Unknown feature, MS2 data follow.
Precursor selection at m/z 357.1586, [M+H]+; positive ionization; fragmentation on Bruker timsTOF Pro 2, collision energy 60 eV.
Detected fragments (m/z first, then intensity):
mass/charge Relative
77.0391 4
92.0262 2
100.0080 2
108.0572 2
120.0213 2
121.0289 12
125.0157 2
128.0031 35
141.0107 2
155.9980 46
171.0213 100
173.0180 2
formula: C17H25ClN2O4
groups: amide; alcohol; methoxy; tertiary amine; benzene ring; piperidine; aryl chloride
name: 2-{1-[(3-chloro-4-ethoxy-5-methoxyphenyl)methyl]-3-hydroxypiperidin-3-yl}acetamide
smiles: c1(OC)cc(CN2CCCC(O)(CC(N)=O)C2)cc(Cl)c1OCC
